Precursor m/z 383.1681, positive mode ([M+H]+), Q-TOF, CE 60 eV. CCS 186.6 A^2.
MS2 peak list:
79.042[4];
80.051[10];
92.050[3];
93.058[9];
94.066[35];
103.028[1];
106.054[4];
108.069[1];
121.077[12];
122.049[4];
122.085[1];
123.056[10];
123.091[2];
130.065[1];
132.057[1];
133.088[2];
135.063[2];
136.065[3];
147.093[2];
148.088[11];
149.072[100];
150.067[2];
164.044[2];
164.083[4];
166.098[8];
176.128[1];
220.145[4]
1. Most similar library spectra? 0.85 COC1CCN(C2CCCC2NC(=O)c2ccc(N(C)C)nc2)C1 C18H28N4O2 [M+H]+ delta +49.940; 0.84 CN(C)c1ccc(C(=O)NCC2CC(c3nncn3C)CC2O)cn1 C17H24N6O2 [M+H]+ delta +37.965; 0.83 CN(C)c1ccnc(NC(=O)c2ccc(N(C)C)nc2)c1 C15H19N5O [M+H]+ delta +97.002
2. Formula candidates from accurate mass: C18H21F3N4O2 (-2.2 ppm), C9H23F4N8O2P (-2.5 ppm), C11H26F3N4O5P (+4.0 ppm); 97 CHNOPSFCl formulas within 10 ppm
3. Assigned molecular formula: C18H21F3N4O2
4. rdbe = 9
5. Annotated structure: CN(C)c1ccc(C(=O)NC(C)(C)COc2ccc(C(F)(F)F)cn2)cn1
6. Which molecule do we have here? 6-(dimethylamino)-N-(2-methyl-1-{[5-(trifluoromethyl)pyridin-2-yl]oxy}propan-2-yl)pyridine-3-carboxamide
